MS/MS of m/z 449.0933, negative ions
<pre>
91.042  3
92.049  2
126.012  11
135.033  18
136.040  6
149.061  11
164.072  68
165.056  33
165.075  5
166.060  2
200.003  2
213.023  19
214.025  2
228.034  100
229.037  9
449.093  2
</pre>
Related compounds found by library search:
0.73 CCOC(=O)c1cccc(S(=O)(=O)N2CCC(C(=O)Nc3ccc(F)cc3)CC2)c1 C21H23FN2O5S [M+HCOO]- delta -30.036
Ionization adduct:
[M-H]-
What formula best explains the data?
C21H23ClN2O5S
Candidate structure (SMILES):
CCOC(=O)c1ccc(S(=O)(=O)N2CCC(C(=O)Nc3ccc(Cl)cc3)CC2)cc1
Instrument:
Bruker timsTOF Pro 2
Which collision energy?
40 eV
Collision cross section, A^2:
198.7
